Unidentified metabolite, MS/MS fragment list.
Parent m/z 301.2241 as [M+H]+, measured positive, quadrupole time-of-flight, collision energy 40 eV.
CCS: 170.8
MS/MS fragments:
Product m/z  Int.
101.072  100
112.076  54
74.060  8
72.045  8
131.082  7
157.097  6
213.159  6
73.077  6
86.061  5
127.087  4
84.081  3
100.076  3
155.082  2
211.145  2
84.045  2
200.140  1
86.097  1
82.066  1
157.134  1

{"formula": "C14H28N4O3", "smiles": "CN(CC(N)=O)CC1CN(CC(=O)NC(C)(C)C)CCO1"}
